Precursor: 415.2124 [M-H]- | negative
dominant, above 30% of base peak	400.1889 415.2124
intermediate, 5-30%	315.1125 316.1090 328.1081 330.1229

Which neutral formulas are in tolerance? C14H30F2N6O6 (+0.5 ppm), C20H29ClN8 (-1.7 ppm), C25H28N4O2 (-3.7 ppm), C16H30FN8O2P (-4.0 ppm), C19H33ClF4N2O (-5.0 ppm); 48 CHNOPSFCl formulas within 5 ppm. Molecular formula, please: C25H28N4O2. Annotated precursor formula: C25H27N4O2-. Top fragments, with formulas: 400.1889 C24H24N4O2-, 328.1081 C20H14N3O2-, 316.1090 C19H14N3O2-. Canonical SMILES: COc1ccc(NC(=O)c2ccc(-c3ccncc3)c(C)c2)cc1N1CCN(C)CC1. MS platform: Orbitrap ID-X, MSn scans merged into one pseudo-MS2. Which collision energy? stepped or merged NCE 20/30/40/60.
